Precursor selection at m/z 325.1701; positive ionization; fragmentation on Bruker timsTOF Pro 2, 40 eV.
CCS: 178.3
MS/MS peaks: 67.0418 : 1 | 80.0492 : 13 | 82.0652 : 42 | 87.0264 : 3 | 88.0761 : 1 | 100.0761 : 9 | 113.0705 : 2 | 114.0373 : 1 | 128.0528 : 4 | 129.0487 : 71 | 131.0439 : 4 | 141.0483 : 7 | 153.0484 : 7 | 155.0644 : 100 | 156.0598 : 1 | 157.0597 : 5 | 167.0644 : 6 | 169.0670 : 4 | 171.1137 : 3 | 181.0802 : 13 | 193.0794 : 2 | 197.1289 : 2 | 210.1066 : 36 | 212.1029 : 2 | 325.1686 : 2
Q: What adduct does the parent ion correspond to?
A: [M+H]+
Q: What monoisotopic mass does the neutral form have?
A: 324.1620
Q: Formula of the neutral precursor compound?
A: C15H24N4O2S
Q: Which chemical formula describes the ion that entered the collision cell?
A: C15H25N4O2S+
Q: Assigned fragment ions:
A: 155.0644 C7H11N2S+, 129.0487 C5H9N2S+, 82.0652 C5H8N+
Q: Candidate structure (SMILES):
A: Cc1nc(N2CCN(CC(=O)N3CCOCC3)CC2)sc1C
